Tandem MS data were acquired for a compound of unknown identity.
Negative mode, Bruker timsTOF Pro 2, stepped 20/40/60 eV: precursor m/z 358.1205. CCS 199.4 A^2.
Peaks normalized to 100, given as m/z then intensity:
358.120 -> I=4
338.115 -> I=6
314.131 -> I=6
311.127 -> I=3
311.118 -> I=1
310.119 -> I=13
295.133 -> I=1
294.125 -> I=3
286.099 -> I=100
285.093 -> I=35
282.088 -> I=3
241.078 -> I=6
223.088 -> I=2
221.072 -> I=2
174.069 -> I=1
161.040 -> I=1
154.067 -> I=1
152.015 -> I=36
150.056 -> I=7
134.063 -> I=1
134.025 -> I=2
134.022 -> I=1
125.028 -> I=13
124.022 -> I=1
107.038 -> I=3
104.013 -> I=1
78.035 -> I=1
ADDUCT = [M-H]-
NEUTRAL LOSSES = FH (hydrogen fluoride) to 338.115; CO2 (carbon dioxide) to 314.131
FORMULA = C18H18FN3O4
SMILES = CC(Oc1ccc(NC(=O)C2CCc3ncncc3C2)cc1F)C(=O)O
